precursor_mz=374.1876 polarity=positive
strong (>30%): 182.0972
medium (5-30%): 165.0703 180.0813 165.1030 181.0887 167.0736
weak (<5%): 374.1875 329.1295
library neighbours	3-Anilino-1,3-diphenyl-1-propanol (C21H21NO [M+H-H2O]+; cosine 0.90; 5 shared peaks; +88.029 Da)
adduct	[M+H]+
candidate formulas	C22H28ClNO2 (-1.4 ppm), C14H30Cl2FN5O (-2.2 ppm), C23H23N3O2 (+3.5 ppm), C20H24F5N (-6.9 ppm), C17H28FN3O3S (-8.6 ppm); 69 CHNOPSFCl formulas within 10 ppm
formula	C23H23N3O2
precursor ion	C23H24N3O2+
fragments	182.0972 C13H12N+, 180.0813 C13H10N+, 165.0703 C13H9+
smiles	CCNC(=O)c1cccc(NC(=O)CNc2ccccc2-c2ccccc2)c1
name	3-[2-({[1,1'-biphenyl]-2-yl}amino)acetamido]-N-ethylbenzamide
instrument	Bruker timsTOF Pro 2
collision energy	20/40/60 eV combined
ccs	193.6
